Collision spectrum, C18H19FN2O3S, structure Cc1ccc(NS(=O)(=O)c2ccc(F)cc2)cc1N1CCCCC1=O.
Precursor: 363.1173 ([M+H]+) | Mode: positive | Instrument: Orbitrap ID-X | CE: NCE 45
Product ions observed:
**High** 187.123 [C12H15N2+],204.126 [C12H16N2O+]
**Mid** 55.018 [C3H3O+],133.076 [C8H9N2+],148.063 [C8H8N2O+],148.099 [C9H12N2+],149.107 [C9H13N2+],161.071 [C9H9N2O+],161.107 [C10H13N2+],162.079 [C9H10N2O+],175.123 [C11H15N2+],176.131 [C11H16N2+],189.102 [C11H13N2O+],202.110 [C12H14N2O+],203.118 [C12H15N2O+],363.117 [C18H20FN2O3S+]
**Low** 82.065 [C5H8N+],122.060,147.092 [C9H11N2+],186.115 [C12H14N2+]
